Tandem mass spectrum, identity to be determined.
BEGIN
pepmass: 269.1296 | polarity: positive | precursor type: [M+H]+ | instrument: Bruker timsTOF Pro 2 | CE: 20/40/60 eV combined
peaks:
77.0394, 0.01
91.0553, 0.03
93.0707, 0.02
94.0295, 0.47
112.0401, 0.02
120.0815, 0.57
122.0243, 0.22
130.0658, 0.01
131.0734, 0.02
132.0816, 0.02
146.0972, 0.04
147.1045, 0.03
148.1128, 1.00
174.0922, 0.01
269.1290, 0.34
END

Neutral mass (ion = [M+H]+): 269.1296 - 1.0073 = 268.1223 Da.
Filtering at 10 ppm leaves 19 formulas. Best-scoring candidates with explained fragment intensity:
C13H17FN2O3 0.0 ppm, 100%
C16H16N2O2 +4.3 ppm, 100%
C13H20N2O2S -8.3 ppm, 100%
Result: C16H16N2O2 (+4.3 ppm, RDBE 10). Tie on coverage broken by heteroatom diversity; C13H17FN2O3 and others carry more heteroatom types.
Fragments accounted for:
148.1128 C10H14N+, loss of C6H3NO2
146.0972 C10H12N+, loss of C6H5NO2
122.0243 C6H4NO2+, loss of C10H13N
120.0815 C8H10N+, loss of C8H7NO2
94.0295 C5H4NO+, loss of C11H13NO
The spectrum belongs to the C16H16N2O2 compound c1(C(=O)N2CCCc3ccc(C)cc32)ncccc1O.
